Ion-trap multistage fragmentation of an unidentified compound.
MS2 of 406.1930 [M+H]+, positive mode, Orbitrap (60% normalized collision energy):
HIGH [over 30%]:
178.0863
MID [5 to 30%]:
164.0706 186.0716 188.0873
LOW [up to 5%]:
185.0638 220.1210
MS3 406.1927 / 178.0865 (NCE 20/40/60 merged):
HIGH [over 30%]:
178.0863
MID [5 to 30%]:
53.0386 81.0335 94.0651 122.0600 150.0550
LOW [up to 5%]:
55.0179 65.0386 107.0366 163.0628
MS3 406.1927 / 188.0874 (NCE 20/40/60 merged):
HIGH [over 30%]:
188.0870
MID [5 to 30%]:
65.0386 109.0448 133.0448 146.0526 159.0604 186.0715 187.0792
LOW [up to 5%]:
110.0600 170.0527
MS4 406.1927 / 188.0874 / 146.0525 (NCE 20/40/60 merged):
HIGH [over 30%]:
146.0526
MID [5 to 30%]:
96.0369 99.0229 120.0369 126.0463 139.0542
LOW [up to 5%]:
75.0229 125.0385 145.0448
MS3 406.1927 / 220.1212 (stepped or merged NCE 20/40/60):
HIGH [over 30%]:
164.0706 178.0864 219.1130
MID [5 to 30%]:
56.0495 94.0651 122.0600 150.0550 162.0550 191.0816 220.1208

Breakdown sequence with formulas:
C24H25FN3O2+, minus C14H13FN2 gives C10H12NO2+
C24H25FN3O2+, minus C12H14N2O2 gives C12H11FN+, minus C2H4N gives C10H7F+
C24H25FN3O2+, minus C12H9FN gives C12H16N2O2+
Best-fit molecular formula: C24H24FN3O2
Putative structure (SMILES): Fc1ccc(-c2cncc(CN3CCN(c4cccc5c4OCCO5)CC3)c2)cc1
Can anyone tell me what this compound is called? Adoprazine
